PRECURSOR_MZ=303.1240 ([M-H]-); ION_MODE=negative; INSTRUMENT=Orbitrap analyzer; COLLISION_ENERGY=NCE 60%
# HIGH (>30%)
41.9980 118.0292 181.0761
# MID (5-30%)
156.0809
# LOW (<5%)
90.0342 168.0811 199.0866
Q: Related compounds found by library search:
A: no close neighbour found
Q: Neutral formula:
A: C18H16N4O
Q: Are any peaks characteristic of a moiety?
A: 41.9980 = cyanate
Q: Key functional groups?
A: amide, benzene ring, pyridine
Q: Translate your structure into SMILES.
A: Cc1ccc2nc(C)c(C(=O)NN=Cc3cccnc3)cc2c1
